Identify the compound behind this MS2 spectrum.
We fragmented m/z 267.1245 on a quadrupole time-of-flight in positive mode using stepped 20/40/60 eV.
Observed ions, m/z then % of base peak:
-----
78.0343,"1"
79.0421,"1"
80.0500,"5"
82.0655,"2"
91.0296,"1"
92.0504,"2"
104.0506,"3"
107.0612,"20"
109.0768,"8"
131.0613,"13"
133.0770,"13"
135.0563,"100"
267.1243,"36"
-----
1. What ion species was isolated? [M+H]+
2. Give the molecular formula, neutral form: C15H14N4O
3. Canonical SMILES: Cc1ncccc1NC(=O)Cc1c[nH]c2ncccc12
